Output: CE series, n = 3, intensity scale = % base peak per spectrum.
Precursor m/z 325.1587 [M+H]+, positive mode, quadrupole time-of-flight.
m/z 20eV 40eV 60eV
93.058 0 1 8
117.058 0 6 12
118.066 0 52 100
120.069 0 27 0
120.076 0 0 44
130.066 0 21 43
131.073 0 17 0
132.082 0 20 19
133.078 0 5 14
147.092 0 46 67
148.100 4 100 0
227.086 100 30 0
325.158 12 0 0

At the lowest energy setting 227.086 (C10H15N2O2S+) is the base peak; at the highest, 118.066 (C8H8N+) is.
{"fragments": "227.086 C10H15N2O2S+, 148.100 C9H12N2+, 147.092 C9H11N2+, 132.082 C9H10N+, 131.073 C9H9N+, 130.066 C9H8N+, 118.066 C8H8N+, 117.058 C8H7N+", "formula": "C16H24N2O3S", "name": "1-(1-methanesulfonyl-2,3,4,5-tetrahydro-1H-1,4-benzodiazepin-4-yl)-3-methylpentan-1-one", "smiles": "c1ccc2c(c1)CN(C(=O)CC(C)CC)CCN2S(C)(=O)=O"}
